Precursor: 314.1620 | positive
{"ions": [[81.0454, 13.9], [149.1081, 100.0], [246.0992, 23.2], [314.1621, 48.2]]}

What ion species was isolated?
[M+H]+
Candidate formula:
C16H19N5O2
Annotated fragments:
246.0992 C11H12N5O2+, 149.1081 C9H13N2+, 81.0454 C4H5N2+
Annotated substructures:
nitrile, pyrazole, pyrimidine
Which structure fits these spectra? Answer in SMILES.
CCn1cc(C#N)c(=O)n(Cc2ccn(C3CCCC3)n2)c1=O
Instrument:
Bruker timsTOF Pro 2
Collision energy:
20 eV
CCS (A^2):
177.0
